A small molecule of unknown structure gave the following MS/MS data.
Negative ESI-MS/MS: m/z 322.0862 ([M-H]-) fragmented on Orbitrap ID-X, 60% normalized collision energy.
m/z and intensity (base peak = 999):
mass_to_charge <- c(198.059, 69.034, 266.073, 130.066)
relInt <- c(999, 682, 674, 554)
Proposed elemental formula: C17H14ClN5
Give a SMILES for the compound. C1(c2ccc(Cl)cc2)=CC(c2ccc(C)cc2)n2nnnc2N1
